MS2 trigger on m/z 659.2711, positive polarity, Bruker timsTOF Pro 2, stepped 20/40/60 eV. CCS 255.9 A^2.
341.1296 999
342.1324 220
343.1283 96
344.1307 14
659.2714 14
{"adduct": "[2M+Na]+", "neutral_mass": "318.1402", "formula": "C17H22N2O2S", "fragments": "341.1296 C17H22N2NaO2S+"}
